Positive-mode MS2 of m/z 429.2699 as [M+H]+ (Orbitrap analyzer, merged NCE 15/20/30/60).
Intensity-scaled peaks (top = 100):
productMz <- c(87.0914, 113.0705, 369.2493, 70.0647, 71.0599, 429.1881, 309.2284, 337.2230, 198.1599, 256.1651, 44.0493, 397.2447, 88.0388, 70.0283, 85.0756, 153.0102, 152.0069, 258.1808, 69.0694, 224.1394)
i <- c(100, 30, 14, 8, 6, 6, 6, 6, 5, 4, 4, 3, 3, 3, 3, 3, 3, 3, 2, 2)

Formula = C20H36N4O6
Smiles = CCC(C)C(NC(=O)N1CCN(C(=O)NC(C(=O)OC)C(C)CC)CC1)C(=O)OC
